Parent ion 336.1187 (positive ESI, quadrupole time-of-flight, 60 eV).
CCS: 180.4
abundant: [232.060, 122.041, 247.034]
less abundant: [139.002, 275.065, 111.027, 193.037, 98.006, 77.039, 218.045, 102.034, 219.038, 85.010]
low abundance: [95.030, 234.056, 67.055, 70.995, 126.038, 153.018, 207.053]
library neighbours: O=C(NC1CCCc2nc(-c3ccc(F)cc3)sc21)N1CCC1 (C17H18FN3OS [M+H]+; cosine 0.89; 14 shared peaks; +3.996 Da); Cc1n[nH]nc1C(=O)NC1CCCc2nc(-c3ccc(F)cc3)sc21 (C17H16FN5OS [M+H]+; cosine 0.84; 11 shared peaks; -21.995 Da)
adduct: [M+H]+
neutral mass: 335.1104
formula: C16H18FN3O2S
groups: alcohol, urea, benzene ring, thiazole, aryl fluoride
smiles: O=C(NCCO)NC1CCCc2nc(-c3ccc(F)cc3)sc21
name: 1-[2-(4-fluorophenyl)-4,5,6,7-tetrahydro-1,3-benzothiazol-7-yl]-3-(2-hydroxyethyl)urea
